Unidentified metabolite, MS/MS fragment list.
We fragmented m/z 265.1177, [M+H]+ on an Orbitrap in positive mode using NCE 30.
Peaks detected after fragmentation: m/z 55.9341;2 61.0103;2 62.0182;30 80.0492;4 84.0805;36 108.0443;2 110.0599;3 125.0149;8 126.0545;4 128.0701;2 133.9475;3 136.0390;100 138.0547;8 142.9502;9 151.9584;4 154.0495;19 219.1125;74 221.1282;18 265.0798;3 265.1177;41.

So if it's [M+H]+, the molecule itself is 265.1177 - 1.0073 = 264.1104 Da.
Formula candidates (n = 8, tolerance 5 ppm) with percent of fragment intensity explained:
C8H17ClN6O2 +1.0 ppm, 15%
C11H18F2N2OS -1.4 ppm, 29%
C7H17N6O3P +1.7 ppm, 26%
C13H16N2O4 -2.2 ppm, 82%
C14H17FN2S +2.9 ppm, 22%
Assigning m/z 136.0390 as C7H6NO2+ works for C13H16N2O4; the same peak has no subformula in C11H18F2N2OS.
Taking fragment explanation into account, C13H16N2O4 ranks highest (-2.2 ppm; RDBE 7).
The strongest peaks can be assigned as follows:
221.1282 C12H17N2O2+, loss of carbon dioxide (CO2)
219.1125 C12H15N2O2+, loss of formic acid (or H2O + CO) (CH2O2)
154.0495 C7H8NO3+, loss of C6H9NO
136.0390 C7H6NO2+, loss of C6H11NO2
84.0805 C5H10N+, loss of C8H7NO4; tetrahydropyridinium (piperidine type)
Product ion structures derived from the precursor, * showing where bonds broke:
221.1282 *C1CCCCN1C(=O)c1ccn(C)c(=O)c1
219.1125 *C1CCCCN1C(=O)c1ccn(C)c(=O)c1
154.0495 *C(=O)N1CCCCC1C(=O)O
136.0390 *C(=O)c1ccn(C)c(=O)c1
This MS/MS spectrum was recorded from Cn1ccc(C(=O)N2CCCCC2C(=O)O)cc1=O, which has the formula C13H16N2O4.
